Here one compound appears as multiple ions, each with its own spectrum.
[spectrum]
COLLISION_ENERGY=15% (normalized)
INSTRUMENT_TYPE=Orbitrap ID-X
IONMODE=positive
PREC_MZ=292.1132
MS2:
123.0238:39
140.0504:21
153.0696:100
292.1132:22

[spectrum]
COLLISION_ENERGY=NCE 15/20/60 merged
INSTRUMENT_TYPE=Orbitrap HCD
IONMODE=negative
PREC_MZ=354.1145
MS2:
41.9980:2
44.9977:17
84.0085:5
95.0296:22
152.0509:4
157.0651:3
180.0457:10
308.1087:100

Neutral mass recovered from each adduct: 309.1165 from 292.1132 as [M+H-H2O]+; 309.1163 from 354.1145 as [M+HCOO]-.
formula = C19H16FNO2
fragments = from the [M+H-H2O]+ precursor, 153.0696 C12H9+, 140.0504 C7H7FNO+, 123.0238 C7H4FO+
smiles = O=C(NCC(O)c1cccc2ccccc12)c1cccc(F)c1
